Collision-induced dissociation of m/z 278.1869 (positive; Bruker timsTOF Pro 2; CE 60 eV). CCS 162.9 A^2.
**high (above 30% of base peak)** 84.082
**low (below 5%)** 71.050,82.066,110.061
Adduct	[M+H]+
Candidate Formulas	C12H24FN3O3 (-2.0 ppm), C15H23N3O2 (+2.2 ppm), C10H24ClN7 (+5.2 ppm), C8H20FN9O (+7.7 ppm); 7 CHNOPSFCl formulas within 10 ppm
Formula	C15H23N3O2
Precursor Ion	C15H24N3O2+
Smiles	Cc1nccn1C1CCCN(C(=O)CC2CCCO2)C1
